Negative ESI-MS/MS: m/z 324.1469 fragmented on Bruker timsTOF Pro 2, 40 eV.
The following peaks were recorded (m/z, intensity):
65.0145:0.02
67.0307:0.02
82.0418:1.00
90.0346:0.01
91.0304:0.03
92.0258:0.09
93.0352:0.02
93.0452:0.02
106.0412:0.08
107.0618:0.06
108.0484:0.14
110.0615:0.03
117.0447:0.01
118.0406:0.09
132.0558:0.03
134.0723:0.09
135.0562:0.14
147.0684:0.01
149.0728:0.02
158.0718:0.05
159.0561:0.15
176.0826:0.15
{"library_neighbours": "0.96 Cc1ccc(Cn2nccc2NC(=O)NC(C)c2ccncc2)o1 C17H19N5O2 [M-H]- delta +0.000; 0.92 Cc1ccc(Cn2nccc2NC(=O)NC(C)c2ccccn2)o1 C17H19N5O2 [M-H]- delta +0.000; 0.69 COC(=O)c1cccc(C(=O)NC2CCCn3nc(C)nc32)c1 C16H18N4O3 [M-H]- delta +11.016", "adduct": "[M-H]-", "formula": "C17H19N5O2", "precursor_ion": "C17H18N5O2-", "fragments": "176.0826 C9H10N3O-, 159.0561 C9H7N2O-, 82.0418 C3H4N3-", "rdbe": "11", "name": "3-{1-[(5-methylfuran-2-yl)methyl]-1H-pyrazol-5-yl}-1-[1-(pyridin-3-yl)ethyl]urea", "smiles": "Cc1ccc(Cn2nccc2NC(=O)NC(C)c2cccnc2)o1"}
